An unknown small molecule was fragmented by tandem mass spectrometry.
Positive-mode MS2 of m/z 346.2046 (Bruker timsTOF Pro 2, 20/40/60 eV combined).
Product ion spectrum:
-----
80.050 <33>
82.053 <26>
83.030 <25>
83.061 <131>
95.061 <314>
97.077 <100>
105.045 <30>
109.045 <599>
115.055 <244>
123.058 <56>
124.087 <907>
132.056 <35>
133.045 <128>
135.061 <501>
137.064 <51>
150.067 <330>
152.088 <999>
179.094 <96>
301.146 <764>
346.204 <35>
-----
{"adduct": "[M+H]+", "formula": "C18H24FN5O", "groups": "tertiary amine; urea; benzene ring; pyrazole; aryl fluoride", "smiles": "CN(C)C(CNC(=O)NC1CC1c1ccc(F)cc1)c1cnn(C)c1"}
